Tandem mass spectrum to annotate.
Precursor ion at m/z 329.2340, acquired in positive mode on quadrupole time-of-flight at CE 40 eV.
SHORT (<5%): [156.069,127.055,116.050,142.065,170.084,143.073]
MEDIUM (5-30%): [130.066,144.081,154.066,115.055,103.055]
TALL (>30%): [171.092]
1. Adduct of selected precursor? [M+H]+
2. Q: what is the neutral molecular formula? C19H28N4O
3. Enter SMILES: CCC(CO)N1CCN(Cc2cn(C)nc2-c2ccccc2)CC1
4. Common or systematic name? 2-{4-[(1-methyl-3-phenyl-1H-pyrazol-4-yl)methyl]piperazin-1-yl}butan-1-ol
